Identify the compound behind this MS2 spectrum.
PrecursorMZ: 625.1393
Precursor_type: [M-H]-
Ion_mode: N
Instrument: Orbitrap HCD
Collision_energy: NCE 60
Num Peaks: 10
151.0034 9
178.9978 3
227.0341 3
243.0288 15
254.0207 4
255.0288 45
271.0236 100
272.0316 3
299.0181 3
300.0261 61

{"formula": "C27H30O17", "smiles": "O=c1c(OC2OC(CO)C(O)C(O)C2OC2OC(CO)C(O)C(O)C2O)c(-c2ccc(O)c(O)c2)oc2cc(O)cc(O)c12", "name": "Baimaside", "reported_from": "Equisetum arvense, Warburgia stuhlmannii and 14 more"}
